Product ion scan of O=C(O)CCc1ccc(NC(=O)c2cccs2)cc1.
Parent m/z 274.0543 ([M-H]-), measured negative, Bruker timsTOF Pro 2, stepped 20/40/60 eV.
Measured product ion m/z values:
strong (>30%): 82.9962 [C4H3S-] 190.0508 [C10H8NO3-] 274.0544 [C14H12NO3S-]
medium (5-30%): 146.0611 [C9H8NO-]
weak (<5%): 118.0293 [C7H4NO-]
